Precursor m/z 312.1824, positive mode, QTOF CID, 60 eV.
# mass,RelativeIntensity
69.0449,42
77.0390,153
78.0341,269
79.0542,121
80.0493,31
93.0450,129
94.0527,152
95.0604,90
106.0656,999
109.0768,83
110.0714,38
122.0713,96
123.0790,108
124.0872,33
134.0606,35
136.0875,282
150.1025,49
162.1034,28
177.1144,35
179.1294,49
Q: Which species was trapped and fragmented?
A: [M+H]+
Q: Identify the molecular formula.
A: C17H21N5O
Q: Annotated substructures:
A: amide; aniline nitrogen; pyridine; piperazine; pyrimidine
Q: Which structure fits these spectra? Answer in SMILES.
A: Cc1nccc(N2CCN(C(=O)C(C)c3cccnc3)CC2)n1
